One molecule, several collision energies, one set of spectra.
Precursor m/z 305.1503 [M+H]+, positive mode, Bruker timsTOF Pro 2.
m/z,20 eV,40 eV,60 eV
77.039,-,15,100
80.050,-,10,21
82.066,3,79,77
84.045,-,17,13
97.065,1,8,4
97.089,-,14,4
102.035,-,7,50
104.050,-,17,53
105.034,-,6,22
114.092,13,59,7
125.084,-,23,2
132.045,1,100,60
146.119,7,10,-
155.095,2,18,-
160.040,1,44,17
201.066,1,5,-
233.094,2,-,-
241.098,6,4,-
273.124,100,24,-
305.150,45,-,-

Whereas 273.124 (C15H17N2O3+) is the most intense fragment under gentle conditions, 77.039 (C6H5+) prevails under harsh ones.
1. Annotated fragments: 273.124 C15H17N2O3+, 160.040 C9H6NO2+, 155.095 C8H13NO2+, 132.045 C8H6NO+, 125.084 C7H11NO+, 114.092 C6H12NO+, 104.050 C7H6N+, 102.035 C7H4N+
2. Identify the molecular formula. C16H20N2O4
3. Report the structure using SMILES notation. COCC1CC(OC)CN1C(=O)Cc1noc2ccccc12
